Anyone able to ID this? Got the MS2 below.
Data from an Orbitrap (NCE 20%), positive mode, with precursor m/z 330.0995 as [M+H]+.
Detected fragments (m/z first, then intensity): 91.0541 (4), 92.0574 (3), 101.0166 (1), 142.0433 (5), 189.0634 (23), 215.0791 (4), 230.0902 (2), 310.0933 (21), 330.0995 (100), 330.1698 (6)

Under [M+H]+, neutral M equals 330.0995 - 1.0073 = 329.0922 Da.
A 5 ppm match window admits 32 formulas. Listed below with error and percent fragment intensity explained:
C11H17F2NO8 0.0 ppm, 84%
C13H14F3N5S +0.1 ppm, 96%
C12H16ClF4N3O +1.3 ppm, 84%
C11H16F4N3O2P +1.8 ppm, 88%
With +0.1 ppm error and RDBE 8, C13H14F3N5S fits the fragments better than the alternatives.
What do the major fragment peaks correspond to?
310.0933 C13H14F2N5S+, loss of hydrogen fluoride (FH)
215.0791 C10H10F3N2+, loss of C3H5N3S
189.0634 C8H8F3N2+, loss of C5H7N3S
142.0433 C5H8N3S+, loss of C8H7F3N2
Substructure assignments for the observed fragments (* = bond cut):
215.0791 *CCN(CC*)c1ccc(C(F)(F)F)cn1
The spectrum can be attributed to 1-(3-methyl-1,2,4-thiadiazol-5-yl)-4-[5-(trifluoromethyl)pyridin-2-yl]piperazine, C13H14F3N5S, Cc1nsc(N2CCN(c3ccc(C(F)(F)F)cn3)CC2)n1.
